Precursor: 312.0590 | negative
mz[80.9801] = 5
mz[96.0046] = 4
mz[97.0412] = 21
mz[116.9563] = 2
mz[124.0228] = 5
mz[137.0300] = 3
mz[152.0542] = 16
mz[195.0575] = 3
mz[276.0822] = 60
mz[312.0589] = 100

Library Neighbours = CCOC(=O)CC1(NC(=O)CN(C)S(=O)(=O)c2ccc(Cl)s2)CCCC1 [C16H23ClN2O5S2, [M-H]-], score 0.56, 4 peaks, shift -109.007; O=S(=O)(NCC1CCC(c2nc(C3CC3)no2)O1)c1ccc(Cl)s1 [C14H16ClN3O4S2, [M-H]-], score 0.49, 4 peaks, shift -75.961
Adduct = [M-H]-
Neutral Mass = 313.0652
Formula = C13H16ClN3O2S
Fragments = 276.0822 C13H14N3O2S-; 152.0542 C8H10NS-; 97.0412 C4H5N2O-
Smiles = Cc1cc(NC(=O)C(C)N(C)Cc2ccc(Cl)s2)on1
Instrument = Bruker timsTOF Pro 2
Collision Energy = 20/40/60 eV combined
Ccs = 176.1
